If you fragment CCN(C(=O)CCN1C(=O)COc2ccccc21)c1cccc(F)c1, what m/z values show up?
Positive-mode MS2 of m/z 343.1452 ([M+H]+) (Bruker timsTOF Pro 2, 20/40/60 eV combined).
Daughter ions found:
204.0669	100	C11H10NO3+
134.0609	69
162.0559	62
107.0501	10
77.0390	6	C6H5+
150.0560	4
106.0657	3
79.0549	3
194.0982	3	C11H13FNO+
343.1454	3	C19H20FN2O3+
